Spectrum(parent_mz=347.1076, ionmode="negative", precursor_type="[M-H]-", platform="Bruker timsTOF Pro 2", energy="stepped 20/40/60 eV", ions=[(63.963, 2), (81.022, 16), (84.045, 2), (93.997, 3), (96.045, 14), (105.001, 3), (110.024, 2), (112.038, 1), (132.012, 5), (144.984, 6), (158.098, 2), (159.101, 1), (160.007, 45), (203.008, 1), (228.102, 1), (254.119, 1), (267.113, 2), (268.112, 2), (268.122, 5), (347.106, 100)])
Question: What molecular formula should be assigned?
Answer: C17H20N2O4S
Question: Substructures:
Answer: amide; sulfonamide; benzene ring; furan
Question: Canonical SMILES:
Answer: CNS(=O)(=O)c1ccc(C(=O)NC2CCCCc3ccccc32)o1
